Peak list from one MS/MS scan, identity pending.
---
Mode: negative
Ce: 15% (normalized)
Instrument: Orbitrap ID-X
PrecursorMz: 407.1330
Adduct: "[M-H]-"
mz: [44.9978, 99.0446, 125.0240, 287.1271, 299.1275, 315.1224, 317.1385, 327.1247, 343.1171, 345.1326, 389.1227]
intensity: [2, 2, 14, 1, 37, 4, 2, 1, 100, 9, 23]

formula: C20H24O9
rdbe: 9
groups: lactone, ketone, alcohol
smiles: C=C1C(O)C2(O)OCC34C(CC5C(C)=CC(=O)C(O)C5(C)C23)OC(=O)C(O)C14O
name: Eurycomanone
main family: Simaroubaceae
